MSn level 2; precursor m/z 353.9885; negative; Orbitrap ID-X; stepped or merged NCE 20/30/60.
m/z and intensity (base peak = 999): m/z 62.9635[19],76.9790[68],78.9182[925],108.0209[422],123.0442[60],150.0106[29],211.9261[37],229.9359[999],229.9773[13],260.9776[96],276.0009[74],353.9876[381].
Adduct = [M-H]-
Neutral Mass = 354.9973
Precursor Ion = C14H14BrNO3P-
Formula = C14H15BrNO3P
Rdbe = 8
Smiles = COc1ccc(OP(C)(=O)Nc2cccc(Br)c2)cc1
